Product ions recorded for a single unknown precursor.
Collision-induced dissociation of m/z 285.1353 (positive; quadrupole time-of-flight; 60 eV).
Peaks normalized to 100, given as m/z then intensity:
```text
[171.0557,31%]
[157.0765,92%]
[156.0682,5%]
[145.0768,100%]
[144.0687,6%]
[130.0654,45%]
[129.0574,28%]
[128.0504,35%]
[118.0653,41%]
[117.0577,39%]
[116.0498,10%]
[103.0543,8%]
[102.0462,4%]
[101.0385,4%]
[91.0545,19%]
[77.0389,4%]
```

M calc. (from [M+H]+): 285.1353 - 1.0073 = 284.1280 Da
Neutral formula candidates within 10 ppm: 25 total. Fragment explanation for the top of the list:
C12H17FN4O3 -1.6 ppm, 73%
C15H16N4O2 +2.5 ppm, 100%
C10H17ClN8 +5.5 ppm, 72%
C8H13FN10O +7.9 ppm, 100%
C12H20N4O2S -9.4 ppm, 66%
Tie-break: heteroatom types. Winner C15H16N4O2 (+2.5 ppm, RDBE 10); runner-up C8H13FN10O needs more element kinds.
Top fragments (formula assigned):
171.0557 C10H7N2O+, loss of C5H10N2O
157.0765 C10H9N2+, loss of C5H8N2O2
145.0768 C9H9N2+, loss of C6H8N2O2
144.0687 C9H8N2+, loss of C6H9N2O2
130.0654 C9H8N+, loss of C6H9N3O2
129.0574 C9H7N+, loss of C6H10N3O2
128.0504 C9H6N+, loss of C6H11N3O2
Parts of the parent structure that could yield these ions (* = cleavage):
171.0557 *C(=O)Nc1cnc2ccccc2c1
145.0768 *Nc1cnc2ccccc2c1
144.0687 *Nc1cnc2ccccc2c1
130.0654 *c1cnc2ccccc2c1
What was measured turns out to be O=C(CNC(=O)NC1CC1)Nc1cnc2ccccc2c1, i.e. C15H16N4O2.
